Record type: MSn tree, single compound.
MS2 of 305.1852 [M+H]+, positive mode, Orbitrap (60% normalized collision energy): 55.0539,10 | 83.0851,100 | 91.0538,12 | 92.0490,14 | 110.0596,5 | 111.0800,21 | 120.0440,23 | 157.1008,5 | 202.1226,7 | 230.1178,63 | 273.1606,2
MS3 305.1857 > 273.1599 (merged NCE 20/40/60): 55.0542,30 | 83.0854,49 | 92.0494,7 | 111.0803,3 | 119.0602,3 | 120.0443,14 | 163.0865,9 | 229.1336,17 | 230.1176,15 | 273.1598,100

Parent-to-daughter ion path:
C17H25N2O3+ -(CH4O)-> C16H21N2O2+
Top-ranked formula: C17H24N2O3
Any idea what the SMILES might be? COCCNC(=O)c1cccc(NC(=O)C2CCCCC2)c1
Can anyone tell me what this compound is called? 3-[(cyclohexylcarbonyl)amino]-N-(2-methoxyethyl)benzamide
